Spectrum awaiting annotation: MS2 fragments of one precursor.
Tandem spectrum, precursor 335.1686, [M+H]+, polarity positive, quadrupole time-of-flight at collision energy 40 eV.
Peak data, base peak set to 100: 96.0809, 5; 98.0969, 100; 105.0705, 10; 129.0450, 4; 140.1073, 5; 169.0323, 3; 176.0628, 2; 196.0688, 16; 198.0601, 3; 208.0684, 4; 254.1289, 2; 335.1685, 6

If [M+H]+ is correct, the neutral compound is 335.1686 - 1.0073 = 334.1613 Da.
formula_candidates=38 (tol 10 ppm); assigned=C17H20F2N4O; error=+2.4 ppm; rdbe=9
Observed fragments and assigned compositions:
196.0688 C9H8F2N3+, loss of C8H13NO
140.1073 C8H14NO+, loss of C9H7F2N3
129.0450 C8H5N2+, loss of C9H16F2N2O
98.0969 C6H12N+, loss of C11H9F2N3O
96.0809 C6H10N+, loss of C11H11F2N3O
Cleaved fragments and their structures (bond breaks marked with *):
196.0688 *Nc1nc(C(F)F)nc2ccccc12
140.1073 *CC1CCN(C(C)=O)CC1
129.0450 *c1nc(*)c2ccccc2n1
98.0969 *CC1CCN(*)CC1
Compound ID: 1-[4-({[2-(difluoromethyl)quinazolin-4-yl]amino}methyl)piperidin-1-yl]ethan-1-one; molecular formula C17H20F2N4O; SMILES CC(=O)N1CCC(CNc2nc(C(F)F)nc3ccccc23)CC1
